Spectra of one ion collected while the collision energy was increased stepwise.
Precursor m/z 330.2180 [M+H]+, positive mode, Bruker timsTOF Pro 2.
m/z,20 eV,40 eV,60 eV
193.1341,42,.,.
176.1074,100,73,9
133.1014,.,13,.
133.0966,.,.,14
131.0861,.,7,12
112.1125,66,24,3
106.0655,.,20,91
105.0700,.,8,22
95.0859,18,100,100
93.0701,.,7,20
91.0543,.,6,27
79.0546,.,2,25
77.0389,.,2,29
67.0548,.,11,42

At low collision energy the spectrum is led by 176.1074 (C11H14NO+); at high energy, 95.0859 (C7H11+) takes over.
fragments: 193.1341 C11H17N2O+, 176.1074 C11H14NO+, 112.1125 C7H14N+, 106.0655 C7H8N+, 95.0859 C7H11+, 93.0701 C7H9+, 91.0543 C7H7+, 79.0546 C6H7+
formula: C19H27N3O2
smiles: CC(C)C(=O)Nc1cccc(CNC(=O)NCC2CC=CCC2)c1
